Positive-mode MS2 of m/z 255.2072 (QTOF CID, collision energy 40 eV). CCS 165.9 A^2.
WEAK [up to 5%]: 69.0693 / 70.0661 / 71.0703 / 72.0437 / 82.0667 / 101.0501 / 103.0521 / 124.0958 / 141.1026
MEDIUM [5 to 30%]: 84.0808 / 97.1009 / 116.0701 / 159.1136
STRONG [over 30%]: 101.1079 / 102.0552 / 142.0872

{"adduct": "[M+H]+", "neutral_mass": "254.1994", "formula": "C14H26N2O2", "smiles": "CC1CCCC(OCC(=O)N2CCNCC2C)C1"}
